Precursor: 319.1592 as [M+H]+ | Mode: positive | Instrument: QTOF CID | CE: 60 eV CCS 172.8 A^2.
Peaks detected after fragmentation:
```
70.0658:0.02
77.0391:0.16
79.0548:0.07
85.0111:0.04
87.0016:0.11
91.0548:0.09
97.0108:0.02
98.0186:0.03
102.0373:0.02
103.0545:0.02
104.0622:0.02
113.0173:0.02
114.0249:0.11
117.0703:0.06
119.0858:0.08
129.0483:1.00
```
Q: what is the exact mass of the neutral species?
318.1514
Parent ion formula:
C16H23N4OS+
Which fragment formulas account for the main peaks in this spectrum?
129.0483 C5H9N2S+, 87.0016 C2H3N2S+, 77.0391 C6H5+
Give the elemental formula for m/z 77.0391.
C6H5+
Which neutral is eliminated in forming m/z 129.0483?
C11H14N2O
Is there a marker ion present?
91.0548 = benzyl/tropylium, 77.0391 = phenyl
What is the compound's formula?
C16H22N4OS
RDB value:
8
Functional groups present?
urea, benzene ring
Identified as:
1-[2-(2-methylphenyl)ethyl]-3-{[5-(propan-2-yl)-1,3,4-thiadiazol-2-yl]methyl}urea
Annotation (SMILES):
c1cccc(CCNC(=O)NCc2nnc(C(C)C)s2)c1C
